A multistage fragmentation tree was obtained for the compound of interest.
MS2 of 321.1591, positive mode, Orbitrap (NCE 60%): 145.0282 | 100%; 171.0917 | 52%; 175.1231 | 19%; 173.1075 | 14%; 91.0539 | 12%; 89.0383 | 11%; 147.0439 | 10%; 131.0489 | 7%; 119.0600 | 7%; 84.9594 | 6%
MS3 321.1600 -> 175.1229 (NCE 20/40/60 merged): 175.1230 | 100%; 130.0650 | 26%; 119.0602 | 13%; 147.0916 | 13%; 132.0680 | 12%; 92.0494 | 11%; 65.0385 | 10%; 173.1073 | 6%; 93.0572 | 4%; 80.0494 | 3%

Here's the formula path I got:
C20H21N2O2+ -(C9H6O2)-> C11H15N2+
Question: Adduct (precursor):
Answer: [M+H]+
Question: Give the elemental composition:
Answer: C20H20N2O2
Question: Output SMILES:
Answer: O=C(Nc1ccccc1N1CCCCC1)c1cc2ccccc2o1
